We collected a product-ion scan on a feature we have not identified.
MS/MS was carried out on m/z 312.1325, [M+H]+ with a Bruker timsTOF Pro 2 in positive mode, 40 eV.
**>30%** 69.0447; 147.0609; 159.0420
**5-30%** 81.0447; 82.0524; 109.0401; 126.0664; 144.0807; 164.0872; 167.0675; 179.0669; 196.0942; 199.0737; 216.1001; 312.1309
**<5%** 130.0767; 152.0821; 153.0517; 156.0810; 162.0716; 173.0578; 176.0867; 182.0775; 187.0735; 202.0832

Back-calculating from [M+H]+, 312.1325 - 1.0073 yields a neutral mass of 311.1252 Da.
10 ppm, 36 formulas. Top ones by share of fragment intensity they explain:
C10H14FN9O2 -0.7 ppm, 95%
C15H16F3N3O +2.2 ppm, 100%
C10H17N9OS -7.9 ppm, 96%
Assigned: C15H16F3N3O; ppm error +2.2; rings + double bonds 8.
Assign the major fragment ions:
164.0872 C10H11FN+, loss of C5H6F2N2O
159.0420 C8H6F3+, loss of C7H11N3O
147.0609 C10H8F+, loss of C5H9F2N3O
126.0664 C5H8N3O+, loss of C10H9F3
109.0401 C5H5N2O+, loss of C10H12F3N
81.0447 C4H5N2+, loss of C11H12F3NO
69.0447 C3H5N2+, loss of C12H12F3NO
For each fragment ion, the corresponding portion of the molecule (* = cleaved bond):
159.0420 *Cc1ccccc1C(F)(F)F
126.0664 *NC(=O)Cn1ccnc1
109.0401 *C(=O)Cn1ccnc1
81.0447 *Cn1ccnc1
We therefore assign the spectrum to CC(Cc1ccccc1C(F)(F)F)NC(=O)Cn1ccnc1, a compound of formula C15H16F3N3O.
